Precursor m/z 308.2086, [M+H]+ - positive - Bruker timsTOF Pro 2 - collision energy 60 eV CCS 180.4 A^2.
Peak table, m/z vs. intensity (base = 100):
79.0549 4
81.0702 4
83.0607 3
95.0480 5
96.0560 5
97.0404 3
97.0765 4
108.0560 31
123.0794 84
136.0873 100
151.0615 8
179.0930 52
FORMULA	C15H25N5O2
GROUPS	methoxy, urea
SMILES	COCC1(CNC(=O)NCCc2nnc3n2CCC3)CCC1
